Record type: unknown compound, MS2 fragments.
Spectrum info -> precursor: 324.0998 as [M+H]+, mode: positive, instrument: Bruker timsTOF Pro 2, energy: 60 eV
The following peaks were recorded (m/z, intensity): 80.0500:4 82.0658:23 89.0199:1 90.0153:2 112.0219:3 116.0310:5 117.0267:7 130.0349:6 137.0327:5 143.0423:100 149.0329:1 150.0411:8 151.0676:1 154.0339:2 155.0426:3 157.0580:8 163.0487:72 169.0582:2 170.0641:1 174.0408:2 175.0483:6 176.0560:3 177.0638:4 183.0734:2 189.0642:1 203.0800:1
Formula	C12H16F3N3O2S
Smiles	O=S(=O)(C1CC1)N1CCC(c2ncc(C(F)(F)F)[nH]2)CC1
